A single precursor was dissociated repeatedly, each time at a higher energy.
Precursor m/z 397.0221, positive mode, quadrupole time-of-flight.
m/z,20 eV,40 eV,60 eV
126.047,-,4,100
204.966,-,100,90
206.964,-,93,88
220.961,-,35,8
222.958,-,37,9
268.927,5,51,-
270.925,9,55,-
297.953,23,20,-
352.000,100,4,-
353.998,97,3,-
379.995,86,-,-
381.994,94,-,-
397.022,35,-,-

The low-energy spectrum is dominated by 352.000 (C15H15BrNO2S+), the high-energy spectrum by 126.047 (C10H6+).
- Precursor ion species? [M+H]+
- Main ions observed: 379.995 C16H15BrNO3S+; 352.000 C15H15BrNO2S+; 297.953 C11H9BrNO2S+; 268.927 C10H6BrO2S+; 204.966 C10H6Br+; 126.047 C10H6+
- MolecularFormula: C16H17BrN2O3S
- Structure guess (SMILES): NC(=O)C1CCN(S(=O)(=O)c2ccc(Br)c3ccccc23)CC1
